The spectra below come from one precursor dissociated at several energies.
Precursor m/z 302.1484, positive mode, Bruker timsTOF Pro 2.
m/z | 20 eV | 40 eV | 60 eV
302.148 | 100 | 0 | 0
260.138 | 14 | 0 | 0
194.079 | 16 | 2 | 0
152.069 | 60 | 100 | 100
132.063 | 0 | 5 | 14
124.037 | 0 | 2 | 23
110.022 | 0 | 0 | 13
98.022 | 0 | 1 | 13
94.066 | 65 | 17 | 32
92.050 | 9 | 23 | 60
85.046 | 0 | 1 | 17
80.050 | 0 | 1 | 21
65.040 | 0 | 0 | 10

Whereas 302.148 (C14H19F3N3O+) is the most intense fragment under gentle conditions, 152.069 (C6H9F3N+) prevails under harsh ones.
Which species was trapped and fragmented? [M+H]+. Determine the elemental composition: C14H18F3N3O. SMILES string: C1CC(NCc2cccnc2)CN(C(C)=O)C1C(F)(F)F.
